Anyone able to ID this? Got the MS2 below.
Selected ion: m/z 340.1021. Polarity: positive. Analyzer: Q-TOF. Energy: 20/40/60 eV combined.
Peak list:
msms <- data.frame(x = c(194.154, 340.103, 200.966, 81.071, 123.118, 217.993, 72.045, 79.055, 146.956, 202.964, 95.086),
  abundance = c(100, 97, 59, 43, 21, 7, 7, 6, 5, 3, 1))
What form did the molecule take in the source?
[M+H]+
What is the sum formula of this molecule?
C15H22BrN3O
Structural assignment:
CC(NC(=O)CCn1cc(Br)cn1)C1CC2CCC1C2
